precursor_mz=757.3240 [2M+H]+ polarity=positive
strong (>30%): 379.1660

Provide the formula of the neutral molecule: C22H22N2O4
Annotated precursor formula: C44H45N4O8+
double_bond_equivalents: 13
Instrument: Bruker timsTOF Pro 2
CE: 20 eV
CCS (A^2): 286.7
